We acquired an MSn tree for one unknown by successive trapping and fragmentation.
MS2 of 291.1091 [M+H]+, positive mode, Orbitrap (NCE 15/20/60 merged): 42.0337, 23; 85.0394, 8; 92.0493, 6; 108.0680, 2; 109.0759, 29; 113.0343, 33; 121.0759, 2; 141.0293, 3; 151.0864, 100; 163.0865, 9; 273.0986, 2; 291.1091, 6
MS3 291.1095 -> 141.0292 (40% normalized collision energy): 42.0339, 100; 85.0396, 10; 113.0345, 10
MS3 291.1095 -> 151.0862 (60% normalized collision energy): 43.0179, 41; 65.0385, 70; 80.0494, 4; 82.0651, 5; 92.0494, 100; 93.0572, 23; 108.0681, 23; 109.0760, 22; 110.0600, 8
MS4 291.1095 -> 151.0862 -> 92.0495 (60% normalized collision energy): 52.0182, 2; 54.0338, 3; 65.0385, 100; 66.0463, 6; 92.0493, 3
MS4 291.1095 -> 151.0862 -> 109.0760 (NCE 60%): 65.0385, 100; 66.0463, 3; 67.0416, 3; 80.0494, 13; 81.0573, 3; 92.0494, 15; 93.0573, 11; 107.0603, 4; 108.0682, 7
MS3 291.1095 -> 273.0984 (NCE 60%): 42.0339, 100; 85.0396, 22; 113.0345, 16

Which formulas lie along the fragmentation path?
C13H15N4O4+ -(C8H10N2O)-> C5H5N2O3+
C13H15N4O4+ -(C5H4N2O3)-> C8H11N2O+ -(C2H5NO)-> C6H6N+
C13H15N4O4+ -(C5H4N2O3)-> C8H11N2O+ -(C2H2O)-> C6H9N2+
C13H15N4O4+ -(H2O)-> C13H13N4O3+
FORMULA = C13H14N4O4
SMILES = O=C(C)Nc1ccc(NC(=O)CN2CC(=O)NC2=O)cc1
